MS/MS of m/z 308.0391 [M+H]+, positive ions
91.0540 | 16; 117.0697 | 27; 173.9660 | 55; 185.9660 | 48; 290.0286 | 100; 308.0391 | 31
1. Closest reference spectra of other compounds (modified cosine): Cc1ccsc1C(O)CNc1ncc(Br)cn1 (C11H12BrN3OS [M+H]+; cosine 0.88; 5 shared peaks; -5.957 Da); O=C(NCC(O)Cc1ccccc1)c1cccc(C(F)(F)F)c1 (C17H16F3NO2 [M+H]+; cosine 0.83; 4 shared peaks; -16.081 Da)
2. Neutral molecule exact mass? 307.0320
3. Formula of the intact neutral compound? C13H14BrN3O
4. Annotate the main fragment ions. 290.0286 C13H13BrN3+, 185.9660 C5H5BrN3+, 173.9660 C4H5BrN3+
5. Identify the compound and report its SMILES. OC(CNc1ncc(Br)cn1)Cc1ccccc1
6. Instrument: Orbitrap ID-X
7. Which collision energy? 20% (normalized)
